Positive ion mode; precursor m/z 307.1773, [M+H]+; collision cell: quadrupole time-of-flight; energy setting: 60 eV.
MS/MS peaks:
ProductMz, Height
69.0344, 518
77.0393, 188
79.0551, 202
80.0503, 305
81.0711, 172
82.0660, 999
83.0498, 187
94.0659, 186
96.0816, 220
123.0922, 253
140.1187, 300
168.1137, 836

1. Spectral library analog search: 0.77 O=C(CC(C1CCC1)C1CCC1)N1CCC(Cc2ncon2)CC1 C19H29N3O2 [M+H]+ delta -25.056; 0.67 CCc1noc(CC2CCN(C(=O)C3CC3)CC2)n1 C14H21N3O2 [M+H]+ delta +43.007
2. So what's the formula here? C15H22N4O3
3. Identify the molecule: 4-methyl-5-{4-[(1,2,4-oxadiazol-3-yl)methyl]piperidine-1-carbonyl}piperidin-2-one
4. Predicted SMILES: CC1CC(=O)NCC1C(=O)N1CCC(Cc2ncon2)CC1
